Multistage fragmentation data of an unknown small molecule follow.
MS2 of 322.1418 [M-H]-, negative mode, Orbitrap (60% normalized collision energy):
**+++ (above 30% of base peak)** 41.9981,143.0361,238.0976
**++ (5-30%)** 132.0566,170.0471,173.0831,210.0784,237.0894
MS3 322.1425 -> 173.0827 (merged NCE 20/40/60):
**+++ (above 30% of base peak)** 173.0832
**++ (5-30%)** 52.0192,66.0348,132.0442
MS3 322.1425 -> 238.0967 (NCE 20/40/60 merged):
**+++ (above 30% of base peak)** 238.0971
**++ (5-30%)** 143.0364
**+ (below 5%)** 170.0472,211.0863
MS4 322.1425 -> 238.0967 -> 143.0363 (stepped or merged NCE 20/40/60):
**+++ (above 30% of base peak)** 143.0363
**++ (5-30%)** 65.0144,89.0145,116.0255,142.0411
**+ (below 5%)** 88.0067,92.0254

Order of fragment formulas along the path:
C16H16N7O- -(C7H7N3O)-> C9H9N4-
C16H16N7O- -(C4H6NO)-> C12H10N6- -(C5H7N2)-> C7H3N4-
FORMULA: C16H17N7O
SMILES: O=C1NCCC1n1cc(Nc2nccn3nc(C4CC4)cc23)cn1
